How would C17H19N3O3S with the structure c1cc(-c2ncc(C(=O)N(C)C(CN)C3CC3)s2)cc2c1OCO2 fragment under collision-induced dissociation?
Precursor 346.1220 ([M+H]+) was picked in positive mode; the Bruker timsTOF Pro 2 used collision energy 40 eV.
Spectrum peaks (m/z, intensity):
147.032,56 204.012,1000(C10H6NO2S+) 232.007,462(C11H6NO3S+)
CCS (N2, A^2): 189.5
